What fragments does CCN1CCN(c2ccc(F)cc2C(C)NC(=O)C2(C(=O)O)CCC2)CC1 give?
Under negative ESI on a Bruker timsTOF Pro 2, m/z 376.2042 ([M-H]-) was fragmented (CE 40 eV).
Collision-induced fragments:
abundant [> 30 %]: m/z 124.0762; 136.0564; 138.0723; 179.0985; 207.1302; 218.0988; 332.2154
less abundant [5–30 %]: m/z 284.1764
Ion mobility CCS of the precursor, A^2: 195.3
